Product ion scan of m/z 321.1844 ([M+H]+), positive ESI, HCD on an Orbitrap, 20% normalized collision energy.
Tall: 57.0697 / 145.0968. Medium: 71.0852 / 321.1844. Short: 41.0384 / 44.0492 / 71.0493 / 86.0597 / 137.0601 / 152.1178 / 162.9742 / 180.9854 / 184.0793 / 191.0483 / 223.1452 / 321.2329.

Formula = C14H28N2O4S
Smiles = CNC(=O)C1CN(S(=O)(=O)CC(C(C)C)C(C)C)CCO1
